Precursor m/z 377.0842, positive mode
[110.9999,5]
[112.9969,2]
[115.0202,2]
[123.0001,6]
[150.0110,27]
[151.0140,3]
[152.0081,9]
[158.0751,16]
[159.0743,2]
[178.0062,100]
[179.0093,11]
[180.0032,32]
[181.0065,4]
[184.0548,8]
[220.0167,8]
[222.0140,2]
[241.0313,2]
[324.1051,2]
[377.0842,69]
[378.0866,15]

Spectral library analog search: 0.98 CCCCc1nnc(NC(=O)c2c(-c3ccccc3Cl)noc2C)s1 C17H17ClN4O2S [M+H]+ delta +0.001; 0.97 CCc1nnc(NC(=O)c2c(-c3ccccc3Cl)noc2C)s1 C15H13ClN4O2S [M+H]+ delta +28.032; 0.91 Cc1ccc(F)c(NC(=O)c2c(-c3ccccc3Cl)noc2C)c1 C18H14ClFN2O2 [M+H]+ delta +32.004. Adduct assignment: [M+H]+. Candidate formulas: C17H17ClN4O2S (+2.3 ppm), C12H17N4O8P (-3.9 ppm), C17H14ClFN4O3 (+8.2 ppm); 171 CHNOPSFCl formulas within 10 ppm. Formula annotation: C17H17ClN4O2S. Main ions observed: 220.0167 C11H7ClNO2+, 178.0062 C9H5ClNO+, 158.0751 C6H12N3S+, 150.0110 C8H5ClN+, 110.9999 C6H4Cl+. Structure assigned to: 3-(2-chlorophenyl)-5-methyl-N-[5-(2-methylpropyl)-1,3,4-thiadiazol-2-yl]-1,2-oxazole-4-carboxamide. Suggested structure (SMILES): Cc1onc(-c2ccccc2Cl)c1C(=O)Nc1nnc(CC(C)C)s1. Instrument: Bruker timsTOF Pro 2. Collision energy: 20/40/60 eV combined. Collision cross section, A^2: 187.9.
